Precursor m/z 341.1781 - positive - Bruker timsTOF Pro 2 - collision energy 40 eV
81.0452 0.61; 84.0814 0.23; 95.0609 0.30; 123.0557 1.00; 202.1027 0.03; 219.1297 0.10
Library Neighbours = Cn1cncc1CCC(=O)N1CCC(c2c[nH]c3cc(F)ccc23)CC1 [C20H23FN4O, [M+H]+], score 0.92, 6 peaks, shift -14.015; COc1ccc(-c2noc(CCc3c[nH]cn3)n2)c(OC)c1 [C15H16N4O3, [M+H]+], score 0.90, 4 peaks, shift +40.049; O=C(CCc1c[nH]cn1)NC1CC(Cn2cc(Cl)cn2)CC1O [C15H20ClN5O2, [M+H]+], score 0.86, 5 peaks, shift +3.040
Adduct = [M+H]+
Formula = C19H21FN4O
Groups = amide; benzene ring; indole; piperidine; imidazole; aryl fluoride
Smiles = c12ccc(F)cc1[nH]cc2C1CCN(C(=O)CCc2c[nH]cn2)CC1
